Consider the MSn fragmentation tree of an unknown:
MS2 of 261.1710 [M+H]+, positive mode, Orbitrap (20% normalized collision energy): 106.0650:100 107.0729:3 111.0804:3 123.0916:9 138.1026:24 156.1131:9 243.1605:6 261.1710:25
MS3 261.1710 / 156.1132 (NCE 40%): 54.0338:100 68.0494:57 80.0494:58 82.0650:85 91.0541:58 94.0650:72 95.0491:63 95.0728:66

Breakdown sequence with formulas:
C14H21N4O+, minus C7H7N gives C7H14N3O+
FORMULA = C14H20N4O
SMILES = CC(C)C(O)Cc1cn(C(C)c2ccccn2)nn1
